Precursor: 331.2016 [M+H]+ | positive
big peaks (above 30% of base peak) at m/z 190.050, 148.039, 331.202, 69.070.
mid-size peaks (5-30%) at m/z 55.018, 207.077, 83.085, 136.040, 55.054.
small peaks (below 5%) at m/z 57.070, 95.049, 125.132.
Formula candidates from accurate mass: C19H26N2O3 (-0.1 ppm), C11H28ClFN6O2 (-0.9 ppm), C14H27ClN6O (+2.5 ppm), C12H23FN8O2 (+4.6 ppm); 14 CHNOPSFCl formulas within 5 ppm. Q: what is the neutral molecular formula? C19H26N2O3. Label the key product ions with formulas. 207.077 C10H11N2O3+; 190.050 C10H8NO3+; 148.039 C8H6NO2+; 136.040 C7H6NO2+; 83.085 C6H11+; 69.070 C5H9+; 55.054 C4H7+; 55.018 C3H3O+. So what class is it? Organoheterocyclic compounds > Benzoxazoles > Benzoxazolones. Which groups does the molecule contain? amide, benzene ring. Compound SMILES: CC1CC(NC(=O)CCn2c(=O)oc3ccccc32)CC(C)(C)C1. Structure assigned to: 3-(2-oxo-1,3-benzoxazol-3(2H)-yl)-N-(3,3,5-trimethylcyclohexyl)propanamide. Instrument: Orbitrap ID-X. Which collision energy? merged NCE 20/30/60.
